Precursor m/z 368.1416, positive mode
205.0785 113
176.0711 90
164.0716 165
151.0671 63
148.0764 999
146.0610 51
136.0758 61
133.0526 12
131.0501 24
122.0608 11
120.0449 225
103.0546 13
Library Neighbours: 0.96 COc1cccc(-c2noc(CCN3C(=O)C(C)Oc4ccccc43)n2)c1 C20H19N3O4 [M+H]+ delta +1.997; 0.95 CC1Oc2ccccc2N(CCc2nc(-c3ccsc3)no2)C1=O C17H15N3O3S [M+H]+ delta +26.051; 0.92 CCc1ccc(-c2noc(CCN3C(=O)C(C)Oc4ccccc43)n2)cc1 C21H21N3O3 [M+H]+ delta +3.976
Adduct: [M+H]+
Formula: C20H18FN3O3
Name: 4-{2-[3-(3-fluoro-4-methylphenyl)-1,2,4-oxadiazol-5-yl]ethyl}-2-methyl-3,4-dihydro-2H-1,4-benzoxazin-3-one
Smiles: Cc1ccc(-c2noc(CCN3C(=O)C(C)Oc4ccccc43)n2)cc1F
Instrument: Bruker timsTOF Pro 2
Collision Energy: 40 eV
Ccs: 185.0
